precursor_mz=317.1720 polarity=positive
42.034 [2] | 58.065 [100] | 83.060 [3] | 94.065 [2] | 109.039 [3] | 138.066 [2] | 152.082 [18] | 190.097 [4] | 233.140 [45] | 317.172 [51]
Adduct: [M+H]+
Formula: C15H20N6O2
Fragments: 233.140 C12H17N4O+, 190.097 C10H12N3O+, 152.082 C7H10N3O+, 109.039 C5H5N2O+, 58.065 C3H8N+
Groups: methoxy, tertiary amine, pyrrolidine, pyrimidine
Smiles: n1c(C)noc1CN1CC2CN(c3nccc(OC)n3)CC2C1
Instrument: Orbitrap ID-X, MSn scans merged into one pseudo-MS2
Collision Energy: merged NCE 15/20/30/40/60
